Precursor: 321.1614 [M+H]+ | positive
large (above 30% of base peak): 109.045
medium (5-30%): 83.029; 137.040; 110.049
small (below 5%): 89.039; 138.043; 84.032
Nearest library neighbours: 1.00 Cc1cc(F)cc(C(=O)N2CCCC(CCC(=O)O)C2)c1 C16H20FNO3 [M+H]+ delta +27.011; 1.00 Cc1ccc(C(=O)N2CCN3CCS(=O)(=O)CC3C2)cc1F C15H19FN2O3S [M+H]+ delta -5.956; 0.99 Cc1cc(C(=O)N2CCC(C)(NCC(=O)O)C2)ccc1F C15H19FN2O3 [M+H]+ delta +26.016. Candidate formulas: C12H24F4N2OS (-1.3 ppm), C17H21FN2O3 (+1.6 ppm), C11H23F3N2O5 (-5.6 ppm), C15H18F2N6 (-6.2 ppm), C12H19F3N6O (-9.7 ppm); 34 CHNOPSFCl formulas within 10 ppm. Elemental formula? C17H21FN2O3. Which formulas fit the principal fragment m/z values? 137.040 C8H6FO+; 109.045 C7H6F+. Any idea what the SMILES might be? Cc1c(F)cccc1C(=O)NC1CCC(=O)NC1C1CCCO1. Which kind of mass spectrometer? Bruker timsTOF Pro 2. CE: 60 eV. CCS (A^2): 178.1.
